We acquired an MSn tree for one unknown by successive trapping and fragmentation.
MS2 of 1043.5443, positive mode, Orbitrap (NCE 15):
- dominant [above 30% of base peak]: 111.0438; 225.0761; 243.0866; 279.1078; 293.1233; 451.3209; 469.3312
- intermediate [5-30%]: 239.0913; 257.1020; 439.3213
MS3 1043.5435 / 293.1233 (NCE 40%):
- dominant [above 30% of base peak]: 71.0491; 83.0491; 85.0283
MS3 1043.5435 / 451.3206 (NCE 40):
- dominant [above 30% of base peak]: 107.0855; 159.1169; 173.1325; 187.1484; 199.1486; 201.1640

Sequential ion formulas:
C52H83O21+, minus C40H62O13 gives C12H21O8+
C52H83O21+, minus C22H40O18 gives C30H43O3+
By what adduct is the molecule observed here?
[M+H-H2O]+
State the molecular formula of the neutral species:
C52H84O22
Report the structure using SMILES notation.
CC1OC(OC2C(O)COC(OC3C(C)OC(OC4C(OC(=O)C56CCC(C)(C)CC5C5=CCC7C8(C)CC(O)C(O)C(C)(CO)C8C(O)CC7(C)C5(C)CC6)OCC(O)C4O)C(O)C3O)C2O)C(O)C(O)C1O
